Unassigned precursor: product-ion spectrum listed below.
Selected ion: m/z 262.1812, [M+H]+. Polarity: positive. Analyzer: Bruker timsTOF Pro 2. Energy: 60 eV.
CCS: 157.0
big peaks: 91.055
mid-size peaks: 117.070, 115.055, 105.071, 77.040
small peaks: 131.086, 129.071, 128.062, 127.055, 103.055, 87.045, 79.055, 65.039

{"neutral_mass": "261.1729", "precursor_ion": "C16H24NO2+", "fragments": "115.055 C9H7+; 105.071 C8H9+; 91.055 C7H7+", "diagnostic_ions": "77.040 = phenyl", "formula": "C16H23NO2", "rdbe": "6", "groups": "carboxylic acid, tertiary amine, benzene ring, piperidine", "smiles": "N1(CCCC(=O)O)CCCC(C)(c2ccccc2)C1"}
